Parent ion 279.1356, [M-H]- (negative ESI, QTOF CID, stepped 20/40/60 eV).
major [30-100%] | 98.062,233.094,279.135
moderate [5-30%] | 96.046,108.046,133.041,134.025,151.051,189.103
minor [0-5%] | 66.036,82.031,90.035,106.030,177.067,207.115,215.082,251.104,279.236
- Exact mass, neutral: 280.1423
- Chemical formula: C14H20N2O4
- Structure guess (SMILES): CCOC(=O)CCC(C)NC(=O)c1ccc(C)[nH]c1=O
